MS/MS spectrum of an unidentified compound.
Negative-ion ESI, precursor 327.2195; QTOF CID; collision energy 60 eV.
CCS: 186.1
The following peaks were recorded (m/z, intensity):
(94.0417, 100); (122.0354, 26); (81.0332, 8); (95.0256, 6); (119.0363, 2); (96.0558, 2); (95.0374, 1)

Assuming [M-H]-, subtracting the adduct gives 327.2195 + 1.0073 = 328.2268 Da for the neutral.
The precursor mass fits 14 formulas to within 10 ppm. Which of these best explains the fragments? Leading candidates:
C19H28N4O +1.4 ppm, 100%
C16H29FN4O2 -2.1 ppm, 98%
C17H33N2O2P -3.6 ppm, 98%
C12H25FN10 +6.1 ppm, 100%
C16H32N4OS -8.9 ppm, 98%
C12H25FN10 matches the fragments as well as C19H28N4O; still, the formula is C19H28N4O (+1.4 ppm, RDBE 8).
Formulas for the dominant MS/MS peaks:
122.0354 C5H4N3O-, loss of C14H23N
94.0417 C4H4N3-, loss of C15H23NO
81.0332 C5H5O-, loss of C14H22N4
Structural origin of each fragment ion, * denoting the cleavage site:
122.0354 *C(=O)CCc1nnc[nH]1
94.0417 *CCc1nnc[nH]1
The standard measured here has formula C19H28N4O and structure CC(C)(C)c1ccc(C(C)(C)CNC(=O)CCc2nnc[nH]2)cc1.
